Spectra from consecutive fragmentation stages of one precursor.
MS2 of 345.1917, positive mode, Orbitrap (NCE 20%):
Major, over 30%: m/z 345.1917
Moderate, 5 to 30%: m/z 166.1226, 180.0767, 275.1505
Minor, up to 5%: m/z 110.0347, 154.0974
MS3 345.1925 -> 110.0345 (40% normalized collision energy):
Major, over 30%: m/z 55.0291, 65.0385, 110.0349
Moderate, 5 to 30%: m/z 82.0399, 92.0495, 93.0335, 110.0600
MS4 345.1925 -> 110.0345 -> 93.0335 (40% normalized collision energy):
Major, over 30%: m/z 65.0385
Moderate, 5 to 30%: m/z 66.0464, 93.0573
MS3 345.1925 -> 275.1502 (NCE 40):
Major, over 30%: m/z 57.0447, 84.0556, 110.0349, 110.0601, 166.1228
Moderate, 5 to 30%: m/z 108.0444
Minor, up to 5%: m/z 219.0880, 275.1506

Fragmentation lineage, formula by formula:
C18H25N4O3+ -(C14H21NO2)-> C4H4N3O+
C18H25N4O3+ -(C4H6O)-> C14H19N4O2+
adduct	[M+H]+
formula	C18H24N4O3
smiles	O(CCCC)c1ccc(NC(=O)Nc2cnn(C3CCOC3)c2)cc1
